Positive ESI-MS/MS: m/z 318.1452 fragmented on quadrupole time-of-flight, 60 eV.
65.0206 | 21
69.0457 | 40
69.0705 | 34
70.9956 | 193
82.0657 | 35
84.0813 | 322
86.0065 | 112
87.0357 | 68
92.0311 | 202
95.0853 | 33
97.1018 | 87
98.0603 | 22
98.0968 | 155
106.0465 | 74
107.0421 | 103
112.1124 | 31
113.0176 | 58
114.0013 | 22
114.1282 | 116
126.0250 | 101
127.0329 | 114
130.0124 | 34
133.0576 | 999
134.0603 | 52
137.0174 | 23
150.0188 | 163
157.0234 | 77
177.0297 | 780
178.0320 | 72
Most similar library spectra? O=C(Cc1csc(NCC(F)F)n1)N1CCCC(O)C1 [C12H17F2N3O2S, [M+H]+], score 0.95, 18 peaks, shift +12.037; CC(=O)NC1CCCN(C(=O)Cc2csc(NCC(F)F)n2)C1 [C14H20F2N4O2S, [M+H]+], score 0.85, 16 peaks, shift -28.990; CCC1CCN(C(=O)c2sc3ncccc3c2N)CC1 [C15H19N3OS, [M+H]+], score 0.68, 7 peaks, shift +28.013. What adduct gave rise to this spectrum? [M+H]+. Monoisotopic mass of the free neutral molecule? 317.1373. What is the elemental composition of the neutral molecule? C14H21F2N3OS. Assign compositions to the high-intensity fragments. 177.0297 C6H7F2N2S+; 98.0968 C6H12N+; 84.0813 C5H10N+. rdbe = 5. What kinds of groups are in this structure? amide, piperidine, thiazole. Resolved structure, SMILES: CC1CCCN(C(=O)Cc2csc(NCC(F)F)n2)C1C.
